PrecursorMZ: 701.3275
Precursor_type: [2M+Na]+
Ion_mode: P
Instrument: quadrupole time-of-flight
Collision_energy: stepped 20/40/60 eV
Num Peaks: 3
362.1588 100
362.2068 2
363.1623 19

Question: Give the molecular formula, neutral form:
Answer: C18H21N5O2
Question: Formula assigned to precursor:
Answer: C36H42N10NaO4+
Question: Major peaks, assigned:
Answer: 362.1588 C18H21N5NaO2+
